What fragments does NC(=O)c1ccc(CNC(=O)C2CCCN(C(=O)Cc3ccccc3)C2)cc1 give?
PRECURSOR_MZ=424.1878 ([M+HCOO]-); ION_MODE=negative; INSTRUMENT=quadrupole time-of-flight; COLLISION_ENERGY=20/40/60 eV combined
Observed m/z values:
peakList <- data.frame(mass_to_charge = c(120.045, 191.082, 260.141, 378.182),
  intensity = c(21, 54, 999, 850),
  assignment = c("C7H6NO-", "C10H11N2O2-", "C14H18N3O2-", "C22H24N3O3-"))
